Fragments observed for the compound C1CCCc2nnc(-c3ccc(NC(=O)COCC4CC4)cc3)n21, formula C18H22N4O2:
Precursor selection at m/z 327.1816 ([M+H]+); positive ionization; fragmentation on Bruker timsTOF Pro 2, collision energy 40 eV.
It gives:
214.122: 6
215.130: 6
216.117: 5
225.114: 5
227.130: 100
271.120: 5
273.135: 11
327.183: 38
Collision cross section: 190.4
